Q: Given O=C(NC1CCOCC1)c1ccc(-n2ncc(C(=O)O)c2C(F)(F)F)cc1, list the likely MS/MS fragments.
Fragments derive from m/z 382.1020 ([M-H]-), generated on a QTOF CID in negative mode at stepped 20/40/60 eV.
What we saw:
x = { 88.0002, 92.0498, 117.0461, 164.0302, 219.1134, 291.0963, 298.0978, 338.1123 };
rel = { 44, 171, 38, 39, 182, 115, 43, 1000 };
annotation = ["", "C6H6N-", "", "", "", "", "C16H13FN3O2-", "C16H15F3N3O2-"]
CCS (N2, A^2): 211.8
